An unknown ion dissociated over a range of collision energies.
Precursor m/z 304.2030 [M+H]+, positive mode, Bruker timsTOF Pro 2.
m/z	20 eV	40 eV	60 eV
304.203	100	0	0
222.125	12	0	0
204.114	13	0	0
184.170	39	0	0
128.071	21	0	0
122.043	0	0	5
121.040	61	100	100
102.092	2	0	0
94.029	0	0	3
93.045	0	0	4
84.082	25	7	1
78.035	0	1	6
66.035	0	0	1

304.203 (C17H26N3O2+) dominates at low energy and 121.040 (C6H5N2O+) at high energy.
{"fragments": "222.125 C11H16N3O2+, 204.114 C11H14N3O+, 184.170 C11H22NO+, 128.071 C6H10NO2+, 121.040 C6H5N2O+, 84.082 C5H10N+", "formula": "C17H25N3O2", "smiles": "O=C(Nc1cccnc1)N1CCC(OC2CCCCC2)CC1"}
